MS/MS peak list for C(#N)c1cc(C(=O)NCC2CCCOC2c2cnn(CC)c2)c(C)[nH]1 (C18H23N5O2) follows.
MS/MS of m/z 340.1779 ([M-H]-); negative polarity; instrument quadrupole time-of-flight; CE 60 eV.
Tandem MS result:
(78.0344 3) (C5H4N-)
(104.0373 19) (C6H4N2-)
(105.0453 100) (C6H5N2-)
(130.0411 7) (C7H4N3-)
(132.0326 4)
CCS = 184.5
